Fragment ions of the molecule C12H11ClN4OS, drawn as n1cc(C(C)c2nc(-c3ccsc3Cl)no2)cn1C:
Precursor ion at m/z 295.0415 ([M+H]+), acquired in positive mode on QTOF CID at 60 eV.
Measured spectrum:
67.042:11 68.050:28 80.050:11 81.045:6 81.058:3 82.066:34 83.062:22 92.051:4 93.046:7 94.053:9 94.065:4 95.061:10 109.077:100 120.986:3 124.009:7 156.963:10
Ion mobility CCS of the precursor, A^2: 171.3
